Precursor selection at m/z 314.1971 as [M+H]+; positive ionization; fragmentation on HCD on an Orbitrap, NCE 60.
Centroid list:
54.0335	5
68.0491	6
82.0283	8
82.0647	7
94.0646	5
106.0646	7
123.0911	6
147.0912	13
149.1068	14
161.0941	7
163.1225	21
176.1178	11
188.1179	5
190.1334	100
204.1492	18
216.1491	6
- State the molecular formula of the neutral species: C17H23N5O
- Substructures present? tertiary amine; aniline nitrogen; piperazine; pyrimidine
- Which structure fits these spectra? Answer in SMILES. Cc1nc(C2CC2)nc(N2CCN(Cc3cocn3)CC2)c1C
